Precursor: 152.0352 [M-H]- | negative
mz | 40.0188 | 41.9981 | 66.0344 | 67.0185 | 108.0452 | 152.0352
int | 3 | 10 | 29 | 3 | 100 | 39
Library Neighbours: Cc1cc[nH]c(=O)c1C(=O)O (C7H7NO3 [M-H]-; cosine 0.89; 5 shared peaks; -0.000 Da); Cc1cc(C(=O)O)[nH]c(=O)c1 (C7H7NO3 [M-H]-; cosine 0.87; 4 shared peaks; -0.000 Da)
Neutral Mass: 153.0426
Candidate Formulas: C5H9F2NS (+0.7 ppm), C7H7NO3 (-0.8 ppm)
Formula: C7H7NO3
Fragments: 108.0452 C6H6NO-, 66.0344 C4H4N-, 41.9981 CNO-
Neutral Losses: CO2 (carbon dioxide) to 108.0452
Diagnostic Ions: 41.9981 = cyanate
Smiles: Cc1ccc(C(=O)O)c(=O)[nH]1
Name: 2-Hydroxy-6-methylnicotinic acid
Instrument: Orbitrap ID-X
Collision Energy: NCE 20/30/60 merged
